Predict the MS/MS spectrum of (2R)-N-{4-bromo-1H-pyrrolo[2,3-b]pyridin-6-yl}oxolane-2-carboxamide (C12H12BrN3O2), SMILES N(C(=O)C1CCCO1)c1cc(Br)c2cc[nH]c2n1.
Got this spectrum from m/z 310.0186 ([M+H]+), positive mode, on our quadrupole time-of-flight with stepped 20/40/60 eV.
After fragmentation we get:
dominant: 211.982 [C7H7BrN3+]; 310.019 [C12H13BrN3O2+] | intermediate: 71.050 [C4H7O+]; 116.037 [C7H4N2+]; 133.064; 194.956 [C7H4BrN2+]; 237.961 [C8H5BrN3O+] | minor: 292.008 [C12H11BrN3O+]
CCS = 160.8
